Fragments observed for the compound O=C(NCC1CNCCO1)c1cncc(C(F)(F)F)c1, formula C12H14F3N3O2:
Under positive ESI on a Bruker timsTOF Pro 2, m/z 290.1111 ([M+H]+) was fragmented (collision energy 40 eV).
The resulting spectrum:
big peaks, >30%: 100.076 [C5H10NO+]; 146.022 [C6H3F3N+]; 174.017 [C7H3F3NO+] | mid-size peaks, 5-30%: 72.082 [C4H10N+]; 80.050; 82.066 [C5H8N+]; 126.016 [C6H2F2N+]; 187.049 [C8H6F3N2+]
